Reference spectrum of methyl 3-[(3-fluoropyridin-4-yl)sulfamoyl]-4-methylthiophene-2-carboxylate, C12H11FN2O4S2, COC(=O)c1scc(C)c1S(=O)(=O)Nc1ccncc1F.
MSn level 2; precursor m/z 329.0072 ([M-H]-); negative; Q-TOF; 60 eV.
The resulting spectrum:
strong (>30%): 110.0292 191.0087
medium (5-30%): 65.0154 89.0146 [C5HN2-] 90.0226 [C5H2N2-] 94.9964 [C5H3S-] 97.0120 [C5H5S-] 109.0200 [C5H2FN2-] 111.9982 [C5H4OS-] 159.0369 185.0181 190.0002 [C6H8NO2S2-] 200.0384 205.0252 233.0185
weak (<5%): 71.9676 96.0038 [C5H4S-] 98.0068 172.0433 268.9872 [C10H6FN2O2S2-]
CCS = 163.9
